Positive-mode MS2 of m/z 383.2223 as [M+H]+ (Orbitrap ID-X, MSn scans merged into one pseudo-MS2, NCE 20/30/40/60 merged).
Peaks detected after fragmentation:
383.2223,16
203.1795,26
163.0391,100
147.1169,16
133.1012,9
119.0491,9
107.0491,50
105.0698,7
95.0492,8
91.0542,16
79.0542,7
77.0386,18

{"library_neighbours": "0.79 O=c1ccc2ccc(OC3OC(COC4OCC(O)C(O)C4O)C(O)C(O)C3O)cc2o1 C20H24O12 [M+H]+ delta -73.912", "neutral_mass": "382.2144", "candidate_formulas": "C18H36Cl2N2O2 (-0.9 ppm), C24H30O4 (+1.6 ppm), C14H31FN6O3S (-3.2 ppm), C18H32F2O6 (-4.4 ppm); 25 CHNOPSFCl formulas within 5 ppm", "formula": "C24H30O4", "fragments": "203.1795 C15H23+; 163.0391 C9H7O3+; 147.1169 C11H15+; 91.0542 C7H7+; 77.0386 C6H5+", "diagnostic_ions": "77.0386 = phenyl", "class": "Phenylpropanoids and polyketides / Coumarins and derivatives", "np_class": "Shikimates and Phenylpropanoids; Coumarins", "smiles": "C=C1CCC2C(C)(C)C(O)CCC2(C)C1COc1ccc2ccc(=O)oc2c1", "name": "Gummosin"}
